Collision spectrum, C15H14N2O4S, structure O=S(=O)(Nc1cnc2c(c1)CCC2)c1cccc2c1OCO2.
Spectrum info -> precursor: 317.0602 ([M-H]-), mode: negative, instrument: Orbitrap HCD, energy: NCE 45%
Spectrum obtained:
ProductMz | Int. | assignment
123.0082 | 100 | 
81.0340 | 18 | C5H5O-
317.0593 | 11 | C15H13N2O4S-
69.0341 | 8 | 
95.0133 | 7 | 
133.0765 | 5 | C8H9N2-
97.0290 | 5 | 
142.0058 | 4 | 
235.0871 | 4 | 
107.0133 | 4 | C6H3O2-
132.0687 | 3 | C8H8N2-
223.0871 | 3 | 
125.0239 | 3 | 
225.1029 | 3 | 
92.0262 | 3 | C6H4O-
108.0211 | 2 | C6H4O2-
